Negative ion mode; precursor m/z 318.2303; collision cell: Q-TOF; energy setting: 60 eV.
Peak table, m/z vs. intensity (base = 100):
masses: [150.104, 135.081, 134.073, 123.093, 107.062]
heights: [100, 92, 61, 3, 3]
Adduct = [M-H]-
Candidate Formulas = C17H29N5O (+1.1 ppm), C14H30FN5O2 (-2.4 ppm), C16H34ClN3O (-4.6 ppm), C16H33NO5 (+5.3 ppm), C17H34FNOS (+9.6 ppm); 8 CHNOPSFCl formulas within 10 ppm
Formula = C17H29N5O
Smiles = CC1CCN(CCNC(=O)Nc2cnc(C(C)(C)C)nc2)CC1
